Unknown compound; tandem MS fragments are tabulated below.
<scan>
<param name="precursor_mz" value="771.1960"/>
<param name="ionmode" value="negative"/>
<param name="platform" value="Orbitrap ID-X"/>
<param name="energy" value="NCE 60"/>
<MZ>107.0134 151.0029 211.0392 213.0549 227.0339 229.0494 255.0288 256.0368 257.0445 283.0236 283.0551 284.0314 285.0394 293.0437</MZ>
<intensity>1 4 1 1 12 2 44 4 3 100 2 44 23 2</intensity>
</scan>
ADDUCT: [M-H]-
FORMULA: C33H40O21
SMILES: C1(O)C(CO)OC(Oc2c(-c3ccc(O)cc3)oc3cc(OC4OC(CO)C(O)C(O)C4O)cc(O)c3c2=O)C(OC2OC(CO)C(O)C(O)C2O)C1O
NAME: Kaempferol 3-sophoroside-7-glucoside
